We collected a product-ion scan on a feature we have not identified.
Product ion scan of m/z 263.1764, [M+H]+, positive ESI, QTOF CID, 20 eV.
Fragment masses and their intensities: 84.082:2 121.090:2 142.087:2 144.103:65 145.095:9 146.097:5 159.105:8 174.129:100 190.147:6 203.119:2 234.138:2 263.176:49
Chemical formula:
C15H22N2O2
Molecular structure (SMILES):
CCC1CN(C)c2ccccc2CN1C(=O)COC
Name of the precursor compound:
1-(3-ethyl-1-methyl-2,3,4,5-tetrahydro-1H-1,4-benzodiazepin-4-yl)-2-methoxyethan-1-one
